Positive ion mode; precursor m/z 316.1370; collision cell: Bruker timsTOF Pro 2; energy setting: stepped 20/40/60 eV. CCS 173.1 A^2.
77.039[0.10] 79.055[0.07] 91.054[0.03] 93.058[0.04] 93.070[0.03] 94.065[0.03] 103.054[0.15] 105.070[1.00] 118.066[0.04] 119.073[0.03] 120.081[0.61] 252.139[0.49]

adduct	[M+H]+
formula	C18H21NO2S
precursor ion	C18H22NO2S+
fragments	252.139 C17H18NO+, 120.081 C8H10N+, 105.070 C8H9+, 103.054 C8H7+, 77.039 C6H5+
smiles	Cc1ccc(CC(=O)Nc2cccc(CS(C)=O)c2C)cc1
